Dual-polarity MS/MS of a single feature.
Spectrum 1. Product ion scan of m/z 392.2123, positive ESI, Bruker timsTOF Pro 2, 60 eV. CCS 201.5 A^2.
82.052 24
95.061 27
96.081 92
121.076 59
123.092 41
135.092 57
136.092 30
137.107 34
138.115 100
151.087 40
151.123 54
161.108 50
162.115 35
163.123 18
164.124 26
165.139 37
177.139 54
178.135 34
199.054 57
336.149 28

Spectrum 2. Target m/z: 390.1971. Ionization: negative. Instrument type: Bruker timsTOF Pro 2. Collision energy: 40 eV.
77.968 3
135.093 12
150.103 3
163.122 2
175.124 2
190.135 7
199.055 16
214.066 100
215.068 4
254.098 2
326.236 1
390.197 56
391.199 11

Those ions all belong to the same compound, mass 391.2050 from 392.2123 as [M+H]+, 391.2044 from 390.1971 as [M-H]-.
FORMULA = C19H29N5O2S
FRAGMENTS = from the [M+H]+ precursor, 177.139 C11H17N2+, 151.123 C9H15N2+, 138.115 C8H14N2+, 135.092 C8H11N2+, 121.076 C7H9N2+
SMILES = CC1CCCc2nc(S(=O)(=O)NC3CCc4nc(C(C)(C)C)cn4C3)cn21
